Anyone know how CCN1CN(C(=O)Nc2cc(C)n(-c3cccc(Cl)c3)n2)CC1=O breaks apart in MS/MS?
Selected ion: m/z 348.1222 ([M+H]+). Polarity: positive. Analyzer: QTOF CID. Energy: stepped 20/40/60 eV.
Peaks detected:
115.087: 2 (C5H11N2O+); 130.066: 4; 131.073: 8; 155.061: 3 (C10H7N2+); 156.068: 3 (C10H8N2+); 158.048: 2; 164.027: 7; 165.023: 6; 166.028: 4; 167.031: 5; 171.080: 3; 191.036: 4; 194.012: 3; 234.044: 100 (C11H9ClN3O+); 263.070: 59 (C12H12ClN4O+); 291.064: 28 (C13H12ClN4O2+); 348.122: 6 (C16H19ClN5O2+)
Ion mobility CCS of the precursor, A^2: 190.1
